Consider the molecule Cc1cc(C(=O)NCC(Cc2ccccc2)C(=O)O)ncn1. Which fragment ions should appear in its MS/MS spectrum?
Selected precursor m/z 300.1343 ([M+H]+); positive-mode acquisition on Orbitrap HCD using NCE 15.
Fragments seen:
strong (>30%): 138.066 [C6H8N3O+] 145.065 [C10H9O+]
medium (5-30%): 282.124 [C16H16N3O2+] 117.070 [C9H9+] 300.134 [C16H18N3O3+]
weak (<5%): 150.066 [C7H8N3O+]
